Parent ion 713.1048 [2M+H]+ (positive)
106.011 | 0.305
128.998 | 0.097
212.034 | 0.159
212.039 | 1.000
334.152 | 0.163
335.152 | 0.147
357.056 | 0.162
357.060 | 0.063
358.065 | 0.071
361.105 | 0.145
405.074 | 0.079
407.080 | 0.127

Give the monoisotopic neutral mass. 356.0476
So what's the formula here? C12H15F3N2O3S2
Q: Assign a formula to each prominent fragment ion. 128.998 C3H4F3S+
Can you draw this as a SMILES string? CCC(=O)Nc1ccc(S(=O)(=O)NCCSC(F)(F)F)cc1
Record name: N-[4-({2-[(trifluoromethyl)sulfanyl]ethyl}sulfamoyl)phenyl]propanamide
Instrument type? Bruker timsTOF Pro 2
Which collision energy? 40 eV
